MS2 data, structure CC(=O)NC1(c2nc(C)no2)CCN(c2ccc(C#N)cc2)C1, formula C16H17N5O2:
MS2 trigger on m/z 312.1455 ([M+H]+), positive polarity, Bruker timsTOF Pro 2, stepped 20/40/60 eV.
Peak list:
83.024 12 C3H3N2O+
85.040 10 C3H5N2O+
129.046 4 C8H5N2+
131.061 9 C8H7N2+
158.072 5
169.077 33 C11H9N2+
184.087 4 C11H10N3+
186.103 100 C11H12N3+
228.114 17 C13H14N3O+
253.109 12 C14H13N4O+
270.135 57 C14H16N5O+
312.146 69 C16H18N5O2+
Collision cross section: 177.6
